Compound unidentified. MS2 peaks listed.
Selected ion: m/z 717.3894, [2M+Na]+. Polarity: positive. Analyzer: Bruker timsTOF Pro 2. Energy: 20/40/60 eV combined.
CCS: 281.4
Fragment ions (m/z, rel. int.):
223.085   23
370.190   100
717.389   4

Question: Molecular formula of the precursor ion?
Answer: C44H50N6NaO2+
Question: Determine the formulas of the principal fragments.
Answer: 370.190 C22H25N3NaO+; 223.085 C12H12N2NaO+
Question: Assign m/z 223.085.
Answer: C12H12N2NaO+
Question: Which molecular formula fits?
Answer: C22H25N3O
Question: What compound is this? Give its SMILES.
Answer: c1ccnc(NC(=O)CCCC#C)c1CN1CCc2ccccc2CC1
Question: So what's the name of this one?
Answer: N-{3-[(2,3,4,5-tetrahydro-1H-3-benzazepin-3-yl)methyl]pyridin-2-yl}hex-5-ynamide
